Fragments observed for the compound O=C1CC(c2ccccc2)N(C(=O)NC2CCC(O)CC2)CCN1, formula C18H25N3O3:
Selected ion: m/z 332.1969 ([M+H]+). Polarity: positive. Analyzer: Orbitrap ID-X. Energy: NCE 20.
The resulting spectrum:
+++, > 30 %: 86.0598 [C4H8NO+] 174.0913 [C11H12NO+] 191.1178 [C11H15N2O+]. ++, 5–30 %: 87.0551 [C3H7N2O+] 106.0649 [C7H8N+] 131.0489 [C9H7O+]. +, ≤ 5 %: 116.1068 [C6H14NO+] 217.0973 [C12H13N2O2+].
